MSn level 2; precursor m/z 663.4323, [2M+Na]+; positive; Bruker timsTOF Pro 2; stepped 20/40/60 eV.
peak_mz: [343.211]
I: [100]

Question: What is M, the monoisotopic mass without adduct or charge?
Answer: 320.2212
Question: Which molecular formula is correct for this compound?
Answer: C17H28N4O2
